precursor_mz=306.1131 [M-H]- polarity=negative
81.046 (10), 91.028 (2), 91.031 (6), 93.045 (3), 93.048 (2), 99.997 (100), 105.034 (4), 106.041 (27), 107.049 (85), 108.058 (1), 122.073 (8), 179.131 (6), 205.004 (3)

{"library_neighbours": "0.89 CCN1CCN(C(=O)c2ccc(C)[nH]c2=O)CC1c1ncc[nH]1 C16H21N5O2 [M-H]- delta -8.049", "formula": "C14H18ClN5O", "groups": "amide; tertiary amine; piperazine; imidazole; aryl chloride", "smiles": "CCN1CCN(C(=O)c2cc(Cl)c[nH]2)CC1c1ncc[nH]1", "instrument": "Bruker timsTOF Pro 2", "collision_energy": "60 eV", "ccs": "169.0"}
